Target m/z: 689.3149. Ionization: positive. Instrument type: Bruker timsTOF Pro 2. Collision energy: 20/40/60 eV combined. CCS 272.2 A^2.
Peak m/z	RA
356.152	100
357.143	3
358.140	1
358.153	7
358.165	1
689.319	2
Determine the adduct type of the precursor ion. [2M+Na]+. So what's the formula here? C16H23N5OS. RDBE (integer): 8.
